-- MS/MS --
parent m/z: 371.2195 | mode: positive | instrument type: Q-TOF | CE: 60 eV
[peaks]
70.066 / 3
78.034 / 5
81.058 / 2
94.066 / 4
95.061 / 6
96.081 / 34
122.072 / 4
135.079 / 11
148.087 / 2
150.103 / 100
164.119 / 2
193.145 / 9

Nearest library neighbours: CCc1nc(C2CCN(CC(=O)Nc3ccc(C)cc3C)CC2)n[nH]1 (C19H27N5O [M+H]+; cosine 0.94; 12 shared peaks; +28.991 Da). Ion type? [M+H]+. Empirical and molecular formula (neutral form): C19H26N6O2. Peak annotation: 193.145 C10H17N4+; 150.103 C8H12N3+; 96.081 C6H10N+. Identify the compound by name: N-(4-acetamidophenyl)-2-[4-(5-ethyl-1H-1,2,4-triazol-3-yl)piperidin-1-yl]acetamide. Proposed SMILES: CCc1nc(C2CCN(CC(=O)Nc3ccc(NC(C)=O)cc3)CC2)n[nH]1.
